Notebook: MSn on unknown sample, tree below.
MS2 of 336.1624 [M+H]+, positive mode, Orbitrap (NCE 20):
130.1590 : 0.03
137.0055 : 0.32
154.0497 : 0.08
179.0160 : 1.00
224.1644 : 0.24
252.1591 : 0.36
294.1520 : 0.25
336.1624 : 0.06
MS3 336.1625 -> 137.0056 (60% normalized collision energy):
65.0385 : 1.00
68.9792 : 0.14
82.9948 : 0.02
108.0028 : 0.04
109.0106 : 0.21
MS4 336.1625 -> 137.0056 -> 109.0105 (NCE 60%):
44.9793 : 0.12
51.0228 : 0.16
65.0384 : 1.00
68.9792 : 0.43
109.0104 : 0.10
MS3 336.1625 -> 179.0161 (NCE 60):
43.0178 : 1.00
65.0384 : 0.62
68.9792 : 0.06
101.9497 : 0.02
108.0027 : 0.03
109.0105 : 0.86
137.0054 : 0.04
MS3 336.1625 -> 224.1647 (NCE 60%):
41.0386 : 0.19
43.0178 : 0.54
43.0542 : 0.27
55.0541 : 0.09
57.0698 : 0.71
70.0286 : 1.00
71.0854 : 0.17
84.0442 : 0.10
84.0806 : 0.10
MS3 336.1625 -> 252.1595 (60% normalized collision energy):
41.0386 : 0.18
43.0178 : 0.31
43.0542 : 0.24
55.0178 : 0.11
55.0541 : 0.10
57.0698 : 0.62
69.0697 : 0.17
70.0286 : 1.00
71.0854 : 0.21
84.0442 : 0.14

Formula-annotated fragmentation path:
C18H26NO3S+ -(C11H21NO2)-> C7H5OS+ -(CO)-> C6H5S+
C18H26NO3S+ -(C9H19NO)-> C9H7O2S+
C18H26NO3S+ -(C5H4OS)-> C13H22NO2+
C18H26NO3S+ -(C4H4S)-> C14H22NO3+
formula	C18H25NO3S
smiles	CCCCC(CC)CN1C(=O)C(O)=C(C(C)=O)C1c1cccs1
